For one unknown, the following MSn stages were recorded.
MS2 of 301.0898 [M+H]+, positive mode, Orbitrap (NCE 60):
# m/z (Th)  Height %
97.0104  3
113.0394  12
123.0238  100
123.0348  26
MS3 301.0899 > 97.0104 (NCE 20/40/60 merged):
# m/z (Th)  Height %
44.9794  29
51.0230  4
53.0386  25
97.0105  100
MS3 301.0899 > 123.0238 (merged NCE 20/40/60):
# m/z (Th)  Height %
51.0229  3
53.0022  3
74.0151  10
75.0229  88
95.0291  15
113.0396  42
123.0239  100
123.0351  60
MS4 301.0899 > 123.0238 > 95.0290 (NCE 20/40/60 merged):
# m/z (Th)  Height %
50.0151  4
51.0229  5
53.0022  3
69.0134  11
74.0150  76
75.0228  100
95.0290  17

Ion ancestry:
C15H11F2N4O+ -(C8H7FN4)-> C7H4FO+ -(CO)-> C6H4F+
Molecular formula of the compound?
C15H10F2N4O
Name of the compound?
1-(4-fluorobenzoyl)-3-(4-fluorophenyl)-1H-1,2,4-triazol-5-amine
Annotation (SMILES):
Nc1nc(-c2ccc(F)cc2)nn1C(=O)c1ccc(F)cc1
